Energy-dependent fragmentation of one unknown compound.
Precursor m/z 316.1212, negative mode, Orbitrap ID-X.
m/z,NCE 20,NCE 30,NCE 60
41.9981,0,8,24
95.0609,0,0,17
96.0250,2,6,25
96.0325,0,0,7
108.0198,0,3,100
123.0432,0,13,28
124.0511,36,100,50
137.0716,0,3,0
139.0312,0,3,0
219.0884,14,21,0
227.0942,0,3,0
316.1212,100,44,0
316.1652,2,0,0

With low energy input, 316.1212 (C15H15FN5O2-) is the prominent product ion; with high energy input, 108.0198 (C4H2N3O-) is.
How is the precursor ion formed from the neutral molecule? [M-H]-. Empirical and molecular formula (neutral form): C15H16FN5O2. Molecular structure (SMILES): CC(=O)Nc1cnn(C2CCN(C(=O)c3ccncc3F)C2)c1.
